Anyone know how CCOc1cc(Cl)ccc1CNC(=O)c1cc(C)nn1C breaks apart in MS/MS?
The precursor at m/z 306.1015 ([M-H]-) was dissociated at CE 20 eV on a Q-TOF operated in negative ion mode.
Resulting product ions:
abundant (> 30 %): [138.0670 / 278.0694 / 306.1015]
less abundant (5–30 %): [95.0605]
low abundance (≤ 5 %): [126.9953 / 180.9902 / 181.0073]
